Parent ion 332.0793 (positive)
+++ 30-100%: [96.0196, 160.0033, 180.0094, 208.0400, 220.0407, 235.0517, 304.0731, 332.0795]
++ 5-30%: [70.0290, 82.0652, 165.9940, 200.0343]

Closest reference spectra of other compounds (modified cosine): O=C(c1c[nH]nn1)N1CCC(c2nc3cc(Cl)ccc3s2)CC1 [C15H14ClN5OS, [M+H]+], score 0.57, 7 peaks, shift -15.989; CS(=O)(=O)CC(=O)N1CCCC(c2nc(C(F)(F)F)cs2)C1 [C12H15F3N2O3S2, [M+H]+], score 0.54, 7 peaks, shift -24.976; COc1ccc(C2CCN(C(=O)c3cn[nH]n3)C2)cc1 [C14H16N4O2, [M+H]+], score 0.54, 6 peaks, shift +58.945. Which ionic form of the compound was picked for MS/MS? [M+H]+. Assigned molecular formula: C12H12F3N5OS. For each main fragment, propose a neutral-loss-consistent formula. 235.0517 C9H10F3N2S+, 220.0407 C9H9F3NS+, 208.0400 C8H9F3NS+, 180.0094 C6H5F3NS+, 96.0196 C3H2N3O+. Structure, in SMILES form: FC(F)(F)c1csc(C2CCCN(C(=O)c3c[nH]nn3)C2)n1. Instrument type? Bruker timsTOF Pro 2. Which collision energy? 20/40/60 eV combined. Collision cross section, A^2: 163.8.
